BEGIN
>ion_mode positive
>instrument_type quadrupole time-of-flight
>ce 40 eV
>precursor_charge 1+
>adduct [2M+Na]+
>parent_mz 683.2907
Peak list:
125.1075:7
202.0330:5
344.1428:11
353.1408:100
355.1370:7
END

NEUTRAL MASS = 330.1514
FORMULA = C17H22N4OS
FRAGMENTS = 353.1408 C17H22N4NaOS+
SMILES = Cc1ccc(-c2nnc(SCCCN3CCCC3=O)n2C)cc1
